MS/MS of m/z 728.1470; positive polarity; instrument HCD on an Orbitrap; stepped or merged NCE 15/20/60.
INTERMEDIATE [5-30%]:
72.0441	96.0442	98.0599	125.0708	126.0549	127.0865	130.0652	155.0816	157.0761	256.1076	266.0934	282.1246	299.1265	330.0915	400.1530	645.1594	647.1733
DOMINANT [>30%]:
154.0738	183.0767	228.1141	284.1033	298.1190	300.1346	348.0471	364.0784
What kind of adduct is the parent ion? [M+NH4]+. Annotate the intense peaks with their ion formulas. 364.0784 C16H18N3O3S2+, 348.0471 C15H14N3O3S2+, 183.0767 C8H11N2O3+, 154.0738 C7H10N2O2+, 72.0441 C3H6NO+. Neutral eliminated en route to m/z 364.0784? C15H16N4O3S2. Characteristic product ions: 130.0652 = indolylmethyl (quinolinium). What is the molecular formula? C31H30N6O6S4. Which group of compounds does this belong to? Organoheterocyclic compounds > Indoles and derivatives > Pyrroloindoles. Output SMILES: CN1C(=O)C2(Cc3cn(C45CC67SSC(CO)(C(=O)N6C4Nc4ccccc45)N(C)C7=O)c4ccccc34)SSC1(CO)C(=O)N2C. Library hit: Chetomin.
